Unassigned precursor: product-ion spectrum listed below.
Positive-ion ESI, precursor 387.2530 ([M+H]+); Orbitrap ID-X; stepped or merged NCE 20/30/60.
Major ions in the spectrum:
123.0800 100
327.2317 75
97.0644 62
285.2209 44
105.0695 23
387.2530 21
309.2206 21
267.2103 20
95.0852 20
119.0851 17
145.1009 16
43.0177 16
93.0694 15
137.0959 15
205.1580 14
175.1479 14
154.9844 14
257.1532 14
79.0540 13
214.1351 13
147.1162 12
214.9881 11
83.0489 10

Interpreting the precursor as [M+H]+ gives M = 387.2530 - 1.0073, i.e. 386.2457 Da.
Of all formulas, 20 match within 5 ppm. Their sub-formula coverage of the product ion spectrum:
C24H34O4 0.0 ppm, 96%
C19H35ClN4O2 +2.3 ppm, 87%
C18H35N4O3P +2.7 ppm, 93%
C17H31FN6O3 +4.0 ppm, 93%
C24H34O4 is favoured by the fragmentation data (0.0 ppm; RDBE 8).
Interpreting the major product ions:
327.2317 C22H31O2+, loss of acetic acid (C2H4O2)
285.2209 C20H29O+, loss of C4H6O3
123.0800 C8H11O+, loss of C16H24O3
105.0695 C8H9+, loss of C16H26O4
97.0644 C6H9O+, loss of C18H26O3
For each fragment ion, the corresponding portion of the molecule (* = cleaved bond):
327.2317 *C1(C(C)=O)CCC2C3CC(C)C4=CC(=O)CCC4(C)C3CCC21C
285.2209 *C1(*)CCC2C3CC(C)C4=CC(=O)CCC4(C)C3CCC21C
Which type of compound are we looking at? Pregnane steroids
Thus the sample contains Medroxyprogesterone Acetate,(S) (C24H34O4), drawn as CC(=O)OC1(C(C)=O)CCC2C3CC(C)C4=CC(=O)CCC4(C)C3CCC21C.
